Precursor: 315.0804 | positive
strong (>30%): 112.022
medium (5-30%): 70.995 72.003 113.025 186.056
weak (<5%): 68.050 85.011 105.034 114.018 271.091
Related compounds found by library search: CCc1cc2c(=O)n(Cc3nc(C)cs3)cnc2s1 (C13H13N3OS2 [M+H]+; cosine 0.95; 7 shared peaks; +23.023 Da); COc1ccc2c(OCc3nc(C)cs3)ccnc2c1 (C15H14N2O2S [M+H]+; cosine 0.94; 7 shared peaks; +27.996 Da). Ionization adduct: [M+H]+. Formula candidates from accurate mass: C8H16ClFN6O2S (+1.0 ppm), C16H14N2O3S (+1.9 ppm), C12H18F3O2PS (+4.5 ppm), C10H17Cl2FN4O2 (+5.9 ppm); 68 CHNOPSFCl formulas within 10 ppm. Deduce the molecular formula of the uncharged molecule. C16H14N2O3S. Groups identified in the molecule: ester; benzene ring; thiazole. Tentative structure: Cc1csc(COC(=O)c2nc(C)oc2-c2ccccc2)n1. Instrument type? Bruker timsTOF Pro 2. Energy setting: 20/40/60 eV combined. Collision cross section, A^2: 170.6.
